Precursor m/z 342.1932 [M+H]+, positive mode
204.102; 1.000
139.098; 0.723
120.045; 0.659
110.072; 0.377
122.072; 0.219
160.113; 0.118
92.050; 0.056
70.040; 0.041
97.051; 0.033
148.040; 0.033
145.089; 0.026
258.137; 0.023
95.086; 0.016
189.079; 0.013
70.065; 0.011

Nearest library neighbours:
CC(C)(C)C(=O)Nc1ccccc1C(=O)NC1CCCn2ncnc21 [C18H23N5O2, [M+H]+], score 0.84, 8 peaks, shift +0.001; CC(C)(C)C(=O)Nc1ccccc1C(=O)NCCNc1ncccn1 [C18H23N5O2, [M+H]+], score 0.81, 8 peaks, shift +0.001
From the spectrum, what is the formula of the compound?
C18H23N5O2
Proposed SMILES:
CC(C)(C)C(=O)Nc1ccccc1C(=O)NCc1nncn1C1CC1
Which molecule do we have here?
N-[(4-cyclopropyl-4H-1,2,4-triazol-3-yl)methyl]-2-(2,2-dimethylpropanamido)benzamide
Instrument:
Bruker timsTOF Pro 2
CE:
40 eV
CCS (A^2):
181.1
